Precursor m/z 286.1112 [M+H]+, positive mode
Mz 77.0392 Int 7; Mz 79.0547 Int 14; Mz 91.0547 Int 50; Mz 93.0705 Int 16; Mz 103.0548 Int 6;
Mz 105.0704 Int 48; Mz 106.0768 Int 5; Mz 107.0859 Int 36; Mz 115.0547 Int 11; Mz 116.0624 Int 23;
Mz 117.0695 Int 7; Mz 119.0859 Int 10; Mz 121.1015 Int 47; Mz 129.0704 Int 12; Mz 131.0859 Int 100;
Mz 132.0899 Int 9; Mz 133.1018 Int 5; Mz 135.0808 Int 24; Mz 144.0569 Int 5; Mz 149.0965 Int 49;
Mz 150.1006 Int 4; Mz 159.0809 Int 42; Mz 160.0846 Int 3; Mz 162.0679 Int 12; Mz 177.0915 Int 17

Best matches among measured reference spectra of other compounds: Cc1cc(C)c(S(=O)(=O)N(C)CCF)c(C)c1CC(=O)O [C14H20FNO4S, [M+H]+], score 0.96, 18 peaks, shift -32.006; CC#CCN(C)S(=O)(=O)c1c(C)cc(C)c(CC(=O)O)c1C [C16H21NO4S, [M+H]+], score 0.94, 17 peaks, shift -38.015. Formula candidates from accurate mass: C11H13F2N5O2 (+0.7 ppm), C13H19NO4S (+1.6 ppm), C10H20FNO5S (-2.4 ppm); 27 CHNOPSFCl formulas within 10 ppm. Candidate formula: C13H19NO4S. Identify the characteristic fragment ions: 91.0547 = benzyl/tropylium. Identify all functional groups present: carboxylic acid; sulfonamide; benzene ring. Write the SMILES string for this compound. Cc1cc(C)c(S(=O)(=O)N(C)C)c(C)c1CC(=O)O. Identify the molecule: 2-[3-(dimethylsulfamoyl)-2,4,6-trimethylphenyl]acetic acid. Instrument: Bruker timsTOF Pro 2. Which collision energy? 40 eV. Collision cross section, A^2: 157.0.
